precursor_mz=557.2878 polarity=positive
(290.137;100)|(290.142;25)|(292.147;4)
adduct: [2M+Na]+
formula: C15H17N5
fragments: 290.137 C15H17N5Na+
instrument: Bruker timsTOF Pro 2
collision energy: 20 eV
ccs: 261.8
